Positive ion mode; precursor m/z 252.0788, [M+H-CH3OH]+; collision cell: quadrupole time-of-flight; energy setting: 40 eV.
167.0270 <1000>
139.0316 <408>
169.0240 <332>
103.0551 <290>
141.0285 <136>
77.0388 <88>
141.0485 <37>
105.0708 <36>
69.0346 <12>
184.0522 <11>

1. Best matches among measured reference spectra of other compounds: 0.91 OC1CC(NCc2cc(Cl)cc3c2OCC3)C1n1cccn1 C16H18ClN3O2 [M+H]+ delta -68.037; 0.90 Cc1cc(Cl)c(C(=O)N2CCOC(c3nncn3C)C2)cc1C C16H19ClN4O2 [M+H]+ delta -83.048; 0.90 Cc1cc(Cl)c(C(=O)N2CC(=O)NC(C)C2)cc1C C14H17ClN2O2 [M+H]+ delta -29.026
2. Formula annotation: C14H18ClNO3
3. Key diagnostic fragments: 77.0388 = phenyl
4. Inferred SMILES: COC(=O)CC(C)NC(=O)c1cc(C)c(C)cc1Cl
